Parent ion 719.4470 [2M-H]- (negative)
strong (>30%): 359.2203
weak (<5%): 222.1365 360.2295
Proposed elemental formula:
C18H28N6O2
Structure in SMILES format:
CN(Cc1cc(=O)[nH]c(N)n1)C1CCN(C(=O)NC(C2CC2)C2CC2)C1
Which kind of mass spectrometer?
Bruker timsTOF Pro 2
Collision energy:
20 eV
CCS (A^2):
266.2
